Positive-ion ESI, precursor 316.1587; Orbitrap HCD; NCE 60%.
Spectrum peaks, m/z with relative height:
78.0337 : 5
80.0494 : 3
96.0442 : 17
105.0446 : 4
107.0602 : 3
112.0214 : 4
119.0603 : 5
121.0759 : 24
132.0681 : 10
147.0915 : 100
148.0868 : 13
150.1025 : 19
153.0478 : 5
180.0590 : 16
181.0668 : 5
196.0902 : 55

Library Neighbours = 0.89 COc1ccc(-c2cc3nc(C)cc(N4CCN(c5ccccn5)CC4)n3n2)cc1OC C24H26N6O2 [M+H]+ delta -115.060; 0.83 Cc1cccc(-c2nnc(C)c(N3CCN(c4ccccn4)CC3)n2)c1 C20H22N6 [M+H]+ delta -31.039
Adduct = [M+H]+
Formula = C16H21N5S
Fragments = 196.0902 C9H14N3S+; 147.0915 C9H11N2+; 121.0759 C7H9N2+
Rdbe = 9
Smiles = CSc1nc(C)c(C)c(N2CCN(c3ccccn3)CC2)n1
Name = 4,5-dimethyl-2-(methylsulfanyl)-6-[4-(pyridin-2-yl)piperazin-1-yl]pyrimidine
